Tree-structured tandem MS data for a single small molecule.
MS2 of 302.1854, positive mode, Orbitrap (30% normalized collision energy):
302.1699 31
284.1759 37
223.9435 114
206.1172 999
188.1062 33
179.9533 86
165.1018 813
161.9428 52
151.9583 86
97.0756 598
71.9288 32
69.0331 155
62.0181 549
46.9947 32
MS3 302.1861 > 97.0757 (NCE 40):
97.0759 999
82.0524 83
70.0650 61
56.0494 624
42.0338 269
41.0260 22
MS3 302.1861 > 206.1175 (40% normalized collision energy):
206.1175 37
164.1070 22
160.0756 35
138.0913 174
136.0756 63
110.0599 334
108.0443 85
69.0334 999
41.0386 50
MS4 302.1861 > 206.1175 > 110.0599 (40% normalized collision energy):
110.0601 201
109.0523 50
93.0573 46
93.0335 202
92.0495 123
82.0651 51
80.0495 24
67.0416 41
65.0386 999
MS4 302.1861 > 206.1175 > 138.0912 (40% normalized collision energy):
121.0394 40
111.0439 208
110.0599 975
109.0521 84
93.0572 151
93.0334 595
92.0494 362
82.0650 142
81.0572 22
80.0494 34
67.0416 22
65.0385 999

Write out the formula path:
C17H24N3O2+ -(C12H15NO2)-> C5H9N2+
C17H24N3O2+ -(C5H8N2)-> C12H16NO2+ -(C6H8O)-> C6H8NO+
C17H24N3O2+ -(C5H8N2)-> C12H16NO2+ -(C4H4O)-> C8H12NO+
ADDUCT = [M+H]+
FORMULA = C17H23N3O2
SMILES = c1cc(OCC)ccc1NC(=O)CC(C)n1nc(C)cc1C
